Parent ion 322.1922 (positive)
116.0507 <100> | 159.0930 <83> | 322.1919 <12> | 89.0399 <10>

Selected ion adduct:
[M+H]+
Formula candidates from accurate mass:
C20H23N3O (+2.5 ppm), C10H21F2N9O (+3.8 ppm), C16H29ClFNO2 (-6.7 ppm); 17 CHNOPSFCl formulas within 10 ppm
Determine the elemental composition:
C20H23N3O
Major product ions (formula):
159.0930 C10H11N2+; 116.0507 C8H6N+; 89.0399 C7H5+
Canonical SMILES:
Cc1cc(C)c(NC(=O)CN(C)Cc2ccc(C#N)cc2)c(C)c1
Instrument:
Bruker timsTOF Pro 2
Collision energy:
20/40/60 eV combined
CCS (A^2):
184.6
